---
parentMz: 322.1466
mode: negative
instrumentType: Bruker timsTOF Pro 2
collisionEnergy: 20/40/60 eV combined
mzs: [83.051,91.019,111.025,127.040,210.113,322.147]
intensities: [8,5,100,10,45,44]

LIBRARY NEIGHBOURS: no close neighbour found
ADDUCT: [M-H]-
FORMULA: C17H22FNO4
FRAGMENTS: 210.113 C11H16NO3-; 127.040 C6H7O3-; 111.025 C6H4FO-; 91.019 C6H3O-; 83.051 C5H7O-
SMILES: CC(CC(=O)O)CC(=O)N1CCC(Oc2ccc(F)cc2)CC1
